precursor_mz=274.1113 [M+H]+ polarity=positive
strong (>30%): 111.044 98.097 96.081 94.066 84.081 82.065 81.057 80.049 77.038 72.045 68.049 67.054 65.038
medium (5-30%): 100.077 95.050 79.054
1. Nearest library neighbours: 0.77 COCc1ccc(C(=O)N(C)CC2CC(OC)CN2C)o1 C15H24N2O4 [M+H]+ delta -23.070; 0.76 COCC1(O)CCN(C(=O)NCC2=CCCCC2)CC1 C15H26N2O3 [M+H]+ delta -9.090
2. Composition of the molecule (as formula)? C12H19NO4S
3. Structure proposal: C1(CO)CN(S(=O)(=O)c2cc(C)oc2C)CC1C
4. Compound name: [(3S,4S)-1-[(2,5-dimethylfuran-3-yl)sulfonyl]-4-methylpyrrolidin-3-yl]methanol
5. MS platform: Bruker timsTOF Pro 2
6. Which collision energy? 60 eV
7. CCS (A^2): 156.6
